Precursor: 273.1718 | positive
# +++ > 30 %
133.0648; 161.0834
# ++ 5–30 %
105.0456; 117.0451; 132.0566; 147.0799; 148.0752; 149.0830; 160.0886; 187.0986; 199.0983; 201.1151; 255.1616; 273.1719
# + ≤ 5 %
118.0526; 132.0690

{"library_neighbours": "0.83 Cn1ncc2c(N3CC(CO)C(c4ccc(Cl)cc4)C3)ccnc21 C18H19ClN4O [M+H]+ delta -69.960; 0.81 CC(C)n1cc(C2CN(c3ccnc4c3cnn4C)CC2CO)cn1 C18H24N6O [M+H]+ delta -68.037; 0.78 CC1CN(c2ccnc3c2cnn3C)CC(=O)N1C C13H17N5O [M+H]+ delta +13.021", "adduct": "[M+H]+", "formula": "C15H20N4O", "precursor_ion": "C15H21N4O+", "fragments": "255.1616 C15H19N4+, 201.1151 C11H13N4+, 161.0834 C8H9N4+, 149.0830 C7H9N4+, 132.0566 C7H6N3+", "smiles": "n1cc2c(N3CC4CCC(O)CC4C3)ccnc2n1C", "instrument": "Bruker timsTOF Pro 2", "collision_energy": "60 eV", "ccs": "163.7"}
